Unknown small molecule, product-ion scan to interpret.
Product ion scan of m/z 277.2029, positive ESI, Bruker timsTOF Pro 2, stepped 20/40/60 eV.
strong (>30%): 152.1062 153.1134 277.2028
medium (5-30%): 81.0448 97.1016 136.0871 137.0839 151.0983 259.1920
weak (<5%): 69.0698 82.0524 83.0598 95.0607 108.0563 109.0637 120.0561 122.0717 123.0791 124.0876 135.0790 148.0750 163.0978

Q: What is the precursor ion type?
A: [M+H]+
Q: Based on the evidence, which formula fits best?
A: C15H24N4O
Q: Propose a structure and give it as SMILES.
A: CC1CCC(C(=O)NCc2ccnc(N(C)C)n2)CC1
Q: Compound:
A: (1r,4r)-N-{[2-(dimethylamino)pyrimidin-4-yl]methyl}-4-methylcyclohexane-1-carboxamide
